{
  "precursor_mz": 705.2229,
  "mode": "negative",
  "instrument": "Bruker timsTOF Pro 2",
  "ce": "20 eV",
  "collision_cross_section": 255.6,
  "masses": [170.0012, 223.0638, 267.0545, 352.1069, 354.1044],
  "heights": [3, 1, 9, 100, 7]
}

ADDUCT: [2M-H]-
NEUTRAL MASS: 353.1142
FORMULA: C16H20ClN3O4
SMILES: CC(C)NC(=O)N1CCCC1C(=O)Nc1ccc(Cl)c(C(=O)O)c1
NAME: 2-chloro-5-[(2S)-1-[(propan-2-yl)carbamoyl]pyrrolidine-2-amido]benzoic acid
